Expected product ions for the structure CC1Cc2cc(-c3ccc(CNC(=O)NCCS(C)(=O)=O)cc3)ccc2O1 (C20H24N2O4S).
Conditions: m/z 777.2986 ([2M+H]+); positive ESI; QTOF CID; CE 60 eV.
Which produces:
30-100%: 124.0434 [C3H10NO2S+] 223.1122 [C16H15O+]
Ion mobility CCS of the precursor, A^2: 274.7
